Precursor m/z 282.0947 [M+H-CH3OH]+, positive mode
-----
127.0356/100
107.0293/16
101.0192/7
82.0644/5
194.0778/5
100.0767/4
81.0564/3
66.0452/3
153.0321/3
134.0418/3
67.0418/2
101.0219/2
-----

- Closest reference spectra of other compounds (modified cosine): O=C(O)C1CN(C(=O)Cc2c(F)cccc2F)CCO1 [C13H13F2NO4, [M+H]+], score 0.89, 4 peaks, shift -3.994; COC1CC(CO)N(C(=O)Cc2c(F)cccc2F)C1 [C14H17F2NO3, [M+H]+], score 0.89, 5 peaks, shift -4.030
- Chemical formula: C15H17F2NO4
- Label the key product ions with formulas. 194.0778 C11H10F2N+, 127.0356 C7H5F2+, 107.0293 C7H4F+, 100.0767 C5H10NO+, 82.0644 C5H8N+, 81.0564 C5H7N+, 66.0452 C5H6+
- Any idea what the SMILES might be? COCC1(C(=O)O)CCCN1C(=O)Cc1c(F)cccc1F
- Instrument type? Bruker timsTOF Pro 2
- Which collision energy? 60 eV
- Collision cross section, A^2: 154.6
